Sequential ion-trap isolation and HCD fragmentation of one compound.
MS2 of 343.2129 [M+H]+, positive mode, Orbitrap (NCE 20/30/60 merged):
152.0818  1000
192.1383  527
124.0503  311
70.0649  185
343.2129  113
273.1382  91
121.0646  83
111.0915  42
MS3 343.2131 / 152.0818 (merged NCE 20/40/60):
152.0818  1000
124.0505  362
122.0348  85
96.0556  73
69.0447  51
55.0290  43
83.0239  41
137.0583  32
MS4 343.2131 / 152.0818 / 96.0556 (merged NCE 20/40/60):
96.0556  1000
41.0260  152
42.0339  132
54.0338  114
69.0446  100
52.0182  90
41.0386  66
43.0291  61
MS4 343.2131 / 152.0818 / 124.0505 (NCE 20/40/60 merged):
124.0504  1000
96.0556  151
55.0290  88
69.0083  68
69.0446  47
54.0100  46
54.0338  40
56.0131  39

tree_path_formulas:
C19H27N4O2+, minus C12H17NO gives C7H10N3O+, minus C3H4O gives C4H6N3+
C19H27N4O2+, minus C12H17NO gives C7H10N3O+, minus C2H4 gives C5H6N3O+
Neutral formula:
C19H26N4O2
Write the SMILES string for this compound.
CCc1cc(NC(=O)N2CCCC2Cc2cccc(OC)c2)n(C)n1
